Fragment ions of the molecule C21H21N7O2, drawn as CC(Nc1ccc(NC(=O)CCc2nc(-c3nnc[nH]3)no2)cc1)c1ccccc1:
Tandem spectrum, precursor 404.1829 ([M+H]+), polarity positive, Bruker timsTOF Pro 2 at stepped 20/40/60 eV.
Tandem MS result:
300.1216;100  192.0527;47  110.0468;41  105.0705;34  164.0577;25  121.0516;18  109.0754;14  282.1097;14  301.1204;11  145.0770;6  112.0621;5  146.0467;5  201.0915;4  111.0297;3  201.0864;3  111.0432;2  301.1297;2
